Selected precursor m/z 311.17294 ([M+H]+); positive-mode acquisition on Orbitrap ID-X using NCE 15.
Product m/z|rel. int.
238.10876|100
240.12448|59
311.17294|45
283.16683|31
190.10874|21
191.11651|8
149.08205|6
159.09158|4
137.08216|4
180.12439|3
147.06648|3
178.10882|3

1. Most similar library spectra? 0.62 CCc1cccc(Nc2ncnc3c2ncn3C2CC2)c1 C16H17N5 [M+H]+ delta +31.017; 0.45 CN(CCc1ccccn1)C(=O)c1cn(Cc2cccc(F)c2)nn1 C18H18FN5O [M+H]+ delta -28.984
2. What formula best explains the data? C15H18N8
3. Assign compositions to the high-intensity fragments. 149.08205 C7H9N4+
4. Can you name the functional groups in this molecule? tertiary amine, benzene ring, pyrimidine
5. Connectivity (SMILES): CNc1ncc(-c2nnnn2-c2ccccc2)c(CN(C)C)n1
